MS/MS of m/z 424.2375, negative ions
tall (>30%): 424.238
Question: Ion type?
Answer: [M+Cl]-
Question: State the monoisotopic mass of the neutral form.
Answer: 389.2678
Question: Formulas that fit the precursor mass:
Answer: C22H35N3O3 (+0.7 ppm), C19H36FN3O4 (-2.3 ppm), C17H36ClN7O (+2.9 ppm), C17H35F4N3O2 (+4.0 ppm), C15H32FN9O2 (+4.6 ppm); 11 CHNOPSFCl formulas within 5 ppm
Question: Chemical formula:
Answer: C22H35N3O3
Question: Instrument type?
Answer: Orbitrap ID-X
Question: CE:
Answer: stepped or merged NCE 15/20/60
